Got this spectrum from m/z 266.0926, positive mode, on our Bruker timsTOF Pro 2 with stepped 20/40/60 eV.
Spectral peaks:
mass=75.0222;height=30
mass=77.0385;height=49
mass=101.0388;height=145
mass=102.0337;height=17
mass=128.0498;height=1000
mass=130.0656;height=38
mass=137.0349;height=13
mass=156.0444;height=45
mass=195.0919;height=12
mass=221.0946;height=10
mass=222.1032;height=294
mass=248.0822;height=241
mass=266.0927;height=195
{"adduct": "[M+H]+", "formula": "C15H11N3O2", "smiles": "O=C(Nc1cnccc1O)c1nccc2ccccc12"}
